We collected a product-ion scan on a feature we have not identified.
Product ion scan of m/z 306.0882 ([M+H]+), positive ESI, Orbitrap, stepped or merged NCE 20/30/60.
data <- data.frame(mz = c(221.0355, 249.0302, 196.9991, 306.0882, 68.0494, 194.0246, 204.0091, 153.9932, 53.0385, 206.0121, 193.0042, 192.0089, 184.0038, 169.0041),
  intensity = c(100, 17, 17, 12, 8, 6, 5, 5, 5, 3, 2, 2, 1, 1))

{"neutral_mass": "305.0810", "precursor_ion": "C12H15F3N3OS+", "fragments": "249.0302 C9H8F3N2OS+, 221.0355 C8H8F3N2S+, 68.0494 C4H6N+", "formula": "C12H14F3N3OS", "rdbe": "6", "groups": "amide; aniline nitrogen; pyrrolidine; thiazole; trifluoromethyl", "smiles": "O=C(NC1CC1)C1CCCN1c1ncc(C(F)(F)F)s1"}
